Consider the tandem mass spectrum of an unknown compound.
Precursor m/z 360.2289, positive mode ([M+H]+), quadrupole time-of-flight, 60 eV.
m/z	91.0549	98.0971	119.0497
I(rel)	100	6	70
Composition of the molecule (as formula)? C20H29N3O3. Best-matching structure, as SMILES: Cc1ccccc1C(=O)NCC(=O)NC1CCN(CC2CCOC2)CC1.
